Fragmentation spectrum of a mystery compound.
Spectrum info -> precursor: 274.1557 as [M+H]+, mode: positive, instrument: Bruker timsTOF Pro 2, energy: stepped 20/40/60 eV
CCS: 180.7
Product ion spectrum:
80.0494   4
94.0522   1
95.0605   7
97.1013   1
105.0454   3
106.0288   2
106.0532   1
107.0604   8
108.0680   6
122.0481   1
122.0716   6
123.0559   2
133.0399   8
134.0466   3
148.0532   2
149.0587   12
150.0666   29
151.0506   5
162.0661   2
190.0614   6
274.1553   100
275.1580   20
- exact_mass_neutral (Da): 273.1477
- Annotated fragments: 190.0614 C9H8N3O2+; 150.0666 C7H8N3O+; 133.0399 C7H5N2O+; 122.0716 C6H8N3+; 107.0604 C6H7N2+; 80.0494 C5H6N+
- Assign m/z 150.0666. C7H8N3O+
- Elemental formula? C15H19N3O2
- Contained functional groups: amide, benzene ring, imidazole
- Write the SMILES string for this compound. O=C(CC1CCCCC1)Nc1ccc2[nH]c(=O)[nH]c2c1
